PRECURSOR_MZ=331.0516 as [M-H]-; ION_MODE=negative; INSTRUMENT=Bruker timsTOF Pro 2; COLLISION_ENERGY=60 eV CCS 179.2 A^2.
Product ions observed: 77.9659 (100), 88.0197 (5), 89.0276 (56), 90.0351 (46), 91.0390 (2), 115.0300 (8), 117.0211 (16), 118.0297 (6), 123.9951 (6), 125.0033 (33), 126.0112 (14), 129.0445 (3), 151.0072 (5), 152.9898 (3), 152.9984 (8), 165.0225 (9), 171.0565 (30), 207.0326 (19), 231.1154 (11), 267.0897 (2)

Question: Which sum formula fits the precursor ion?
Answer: C13H16ClN2O4S-
Question: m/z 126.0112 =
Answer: C6H5ClN-
Question: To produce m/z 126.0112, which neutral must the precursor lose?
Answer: C7H11NO4S
Question: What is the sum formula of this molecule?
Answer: C13H17ClN2O4S
Question: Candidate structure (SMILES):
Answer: CCC1COCCN1C(=O)c1ccc(S(N)(=O)=O)c(Cl)c1
Question: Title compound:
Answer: 2-chloro-4-(3-ethylmorpholine-4-carbonyl)benzene-1-sulfonamide
